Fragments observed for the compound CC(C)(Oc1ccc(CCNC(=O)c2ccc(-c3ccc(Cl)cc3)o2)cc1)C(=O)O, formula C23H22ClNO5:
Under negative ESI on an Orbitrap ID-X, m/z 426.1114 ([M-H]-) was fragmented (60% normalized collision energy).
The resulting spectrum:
220.015:4 177.010:6 85.029:35 41.998:100 41.003:4
